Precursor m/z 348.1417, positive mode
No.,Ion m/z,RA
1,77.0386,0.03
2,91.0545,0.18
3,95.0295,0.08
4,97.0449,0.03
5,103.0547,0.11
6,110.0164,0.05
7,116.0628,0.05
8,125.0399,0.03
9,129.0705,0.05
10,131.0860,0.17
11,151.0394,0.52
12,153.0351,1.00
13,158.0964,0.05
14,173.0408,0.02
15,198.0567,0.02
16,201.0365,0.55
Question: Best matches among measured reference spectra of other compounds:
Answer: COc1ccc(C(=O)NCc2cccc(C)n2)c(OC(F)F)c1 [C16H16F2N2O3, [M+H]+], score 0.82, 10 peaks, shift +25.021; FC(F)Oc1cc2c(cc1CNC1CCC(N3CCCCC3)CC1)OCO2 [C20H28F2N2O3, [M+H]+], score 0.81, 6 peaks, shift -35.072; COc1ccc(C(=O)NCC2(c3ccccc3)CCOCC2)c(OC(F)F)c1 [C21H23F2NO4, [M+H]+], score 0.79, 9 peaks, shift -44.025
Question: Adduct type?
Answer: [M+H]+
Question: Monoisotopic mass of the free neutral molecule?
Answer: 347.1333
Question: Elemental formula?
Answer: C19H19F2NO3
Question: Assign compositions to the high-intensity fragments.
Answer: 201.0365 C9H7F2O3+, 153.0351 C8H6FO2+, 151.0394 C8H7O3+
Question: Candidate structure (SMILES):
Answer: COc1ccc(C(=O)NCC2(c3ccccc3)CC2)c(OC(F)F)c1
Question: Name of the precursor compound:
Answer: 2-(difluoromethoxy)-4-methoxy-N-[(1-phenylcyclopropyl)methyl]benzamide
Question: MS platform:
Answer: Bruker timsTOF Pro 2
Question: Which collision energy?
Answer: 40 eV
Question: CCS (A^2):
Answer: 177.7
